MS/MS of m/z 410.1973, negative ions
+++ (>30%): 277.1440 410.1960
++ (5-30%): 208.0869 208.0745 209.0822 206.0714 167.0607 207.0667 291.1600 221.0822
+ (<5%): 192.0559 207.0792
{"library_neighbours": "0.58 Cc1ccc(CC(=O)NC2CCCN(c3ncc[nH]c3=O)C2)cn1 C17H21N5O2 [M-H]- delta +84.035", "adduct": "[M-H]-", "neutral_mass": "411.2059", "formula": "C25H25N5O", "fragments": "291.1600 C18H19N4-; 277.1440 C17H17N4-; 221.0822 C13H9N4-; 209.0822 C12H9N4-; 208.0869 C13H10N3-; 208.0745 C12H8N4-; 207.0667 C12H7N4-; 206.0714 C13H8N3-", "smiles": "O=C(Cn1cc(-c2ccccc2)c2ncnc(N3CCCCC3)c21)Nc1ccccc1", "name": "N-PHENYL-2-[7-PHENYL-4-(PIPERIDIN-1-YL)-5H-PYRROLO[3,2-D]PYRIMIDIN-5-YL]ACETAMIDE", "instrument": "Orbitrap ID-X, MSn scans merged into one pseudo-MS2", "collision_energy": "NCE 20/40/45/60 merged"}
